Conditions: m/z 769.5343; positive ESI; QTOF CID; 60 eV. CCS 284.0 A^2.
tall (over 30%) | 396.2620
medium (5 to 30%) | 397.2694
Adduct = [2M+Na]+
Neutral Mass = 373.2729
Formula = C22H35N3O2
Fragments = 396.2620 C22H35N3NaO2+
